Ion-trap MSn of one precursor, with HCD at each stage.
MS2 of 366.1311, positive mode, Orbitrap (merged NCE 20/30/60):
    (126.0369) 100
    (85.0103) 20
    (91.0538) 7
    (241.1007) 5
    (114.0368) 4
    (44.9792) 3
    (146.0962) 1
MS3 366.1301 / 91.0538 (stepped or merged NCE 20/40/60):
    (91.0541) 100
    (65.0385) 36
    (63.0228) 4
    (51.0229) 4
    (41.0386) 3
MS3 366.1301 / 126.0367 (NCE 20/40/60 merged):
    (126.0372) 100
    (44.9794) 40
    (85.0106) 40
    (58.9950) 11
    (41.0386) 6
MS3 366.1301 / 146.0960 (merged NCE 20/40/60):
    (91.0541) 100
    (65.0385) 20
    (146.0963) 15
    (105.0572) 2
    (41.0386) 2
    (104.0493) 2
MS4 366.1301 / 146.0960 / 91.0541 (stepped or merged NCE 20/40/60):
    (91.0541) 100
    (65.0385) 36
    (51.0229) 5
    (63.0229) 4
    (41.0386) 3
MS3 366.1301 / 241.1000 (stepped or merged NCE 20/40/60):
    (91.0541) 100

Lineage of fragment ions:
C17H24N3O2S2+, minus C10H17N3O2S2 gives C7H7+
C17H24N3O2S2+, minus C11H16N2O2S gives C6H8NS+
C17H24N3O2S2+, minus C6H7NS gives C11H17N2O2S+
adduct	[M+H]+
formula	C17H23N3O2S2
smiles	Cc1nc(C)c(CN(C)C2CN(S(=O)(=O)Cc3ccccc3)C2)s1
